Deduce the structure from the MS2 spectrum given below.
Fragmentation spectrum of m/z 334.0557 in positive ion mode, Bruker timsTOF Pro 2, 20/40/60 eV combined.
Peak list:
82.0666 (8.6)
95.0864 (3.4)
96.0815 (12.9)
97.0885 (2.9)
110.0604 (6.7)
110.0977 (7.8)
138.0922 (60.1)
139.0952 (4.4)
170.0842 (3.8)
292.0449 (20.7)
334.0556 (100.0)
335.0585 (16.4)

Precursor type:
[M+H]+
What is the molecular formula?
C15H16BrN3O
Candidate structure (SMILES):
C1(=O)CC(Nc2ccc(Br)cc2C#N)C2CCCCN12
Which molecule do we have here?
5-bromo-2-[(3-oxo-octahydroindolizin-1-yl)amino]benzonitrile
